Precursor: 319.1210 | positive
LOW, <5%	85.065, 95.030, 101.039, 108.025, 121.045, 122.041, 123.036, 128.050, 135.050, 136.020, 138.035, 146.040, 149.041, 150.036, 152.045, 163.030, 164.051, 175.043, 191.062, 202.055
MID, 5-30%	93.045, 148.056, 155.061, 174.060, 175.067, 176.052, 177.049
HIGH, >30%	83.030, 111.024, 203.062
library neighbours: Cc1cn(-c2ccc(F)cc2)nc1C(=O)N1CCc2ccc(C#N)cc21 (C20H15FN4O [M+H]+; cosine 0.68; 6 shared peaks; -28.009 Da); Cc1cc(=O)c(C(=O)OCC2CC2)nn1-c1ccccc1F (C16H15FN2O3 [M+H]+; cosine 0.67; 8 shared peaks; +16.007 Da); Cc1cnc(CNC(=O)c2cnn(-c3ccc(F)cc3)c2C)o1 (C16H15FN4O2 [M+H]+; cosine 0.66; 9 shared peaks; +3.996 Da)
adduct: [M+H]+
neutral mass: 318.1128
formula: C15H15FN4O3
groups: methoxy, benzene ring, pyrrolidine, aryl fluoride
smiles: COC1CC(c2nc(C)no2)N(c2nc3cc(F)ccc3o2)C1
instrument: Bruker timsTOF Pro 2
collision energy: 60 eV
ccs: 168.5
